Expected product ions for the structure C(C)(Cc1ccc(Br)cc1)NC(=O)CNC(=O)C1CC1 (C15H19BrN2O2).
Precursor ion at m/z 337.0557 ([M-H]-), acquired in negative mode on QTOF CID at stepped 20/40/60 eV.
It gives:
78.9186 : 59 "Br-", 123.0566 : 8 "C6H7N2O-", 124.0423 : 2 "C6H6NO2-", 141.0671 : 100 "C6H9N2O2-", 337.0550 : 3 "C15H18BrN2O2-"
